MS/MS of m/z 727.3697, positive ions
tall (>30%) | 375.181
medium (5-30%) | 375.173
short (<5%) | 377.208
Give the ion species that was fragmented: [2M+Na]+. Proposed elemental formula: C20H24N4O2. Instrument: Bruker timsTOF Pro 2. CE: stepped 20/40/60 eV.
